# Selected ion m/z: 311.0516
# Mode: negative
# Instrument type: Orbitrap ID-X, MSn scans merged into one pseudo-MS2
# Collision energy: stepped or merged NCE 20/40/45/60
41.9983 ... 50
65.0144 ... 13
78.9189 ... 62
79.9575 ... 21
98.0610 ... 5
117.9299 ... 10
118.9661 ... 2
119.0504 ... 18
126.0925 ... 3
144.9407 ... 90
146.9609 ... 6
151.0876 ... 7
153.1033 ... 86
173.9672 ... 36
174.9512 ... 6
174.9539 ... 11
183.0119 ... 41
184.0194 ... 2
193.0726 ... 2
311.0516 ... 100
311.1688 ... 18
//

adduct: [M-H]-
neutral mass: 312.0586
formula: C12H17BrN4O
smiles: NC1CC2CC(C(=O)NCc3[nH]ncc3Br)CC12
